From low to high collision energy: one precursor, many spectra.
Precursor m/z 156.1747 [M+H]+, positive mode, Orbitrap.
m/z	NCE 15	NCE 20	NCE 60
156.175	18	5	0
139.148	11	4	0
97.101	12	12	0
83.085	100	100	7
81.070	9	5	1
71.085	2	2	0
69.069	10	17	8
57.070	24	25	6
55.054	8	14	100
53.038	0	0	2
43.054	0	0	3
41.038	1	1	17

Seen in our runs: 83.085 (C6H11+) tops the low-energy scan, 55.054 (C4H7+) tops the high-energy scan.
{"formula": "C10H21N", "smiles": "CC1CCC(C(C)C)C(N)C1"}
